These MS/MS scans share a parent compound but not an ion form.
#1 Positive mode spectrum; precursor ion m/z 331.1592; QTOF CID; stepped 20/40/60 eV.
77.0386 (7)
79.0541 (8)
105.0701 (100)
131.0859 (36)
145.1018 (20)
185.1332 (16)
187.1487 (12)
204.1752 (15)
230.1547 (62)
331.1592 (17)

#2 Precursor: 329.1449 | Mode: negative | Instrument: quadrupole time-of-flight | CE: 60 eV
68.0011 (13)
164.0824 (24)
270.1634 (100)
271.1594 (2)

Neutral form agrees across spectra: 330.1519 from 331.1592 as [M+H]+; 330.1522 from 329.1449 as [M-H]-.
FORMULA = C17H22N4OS
FRAGMENTS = from the [M-H]- precursor, 68.0011 C2N2O-
SMILES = Cc1ccc(CCC2CCN(C(=O)Nc3nncs3)CC2)cc1
